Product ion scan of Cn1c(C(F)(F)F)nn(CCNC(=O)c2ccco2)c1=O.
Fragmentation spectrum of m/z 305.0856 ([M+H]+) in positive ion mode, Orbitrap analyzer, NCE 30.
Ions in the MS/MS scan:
30-100%	95.0126 [C5H3O2+], 138.0549 [C7H8NO2+], 194.0535 [C6H7F3N3O+]
5-30%	237.0593 [C7H8F3N4O2+]
0-5%	155.0273, 305.0858 [C11H12F3N4O3+]
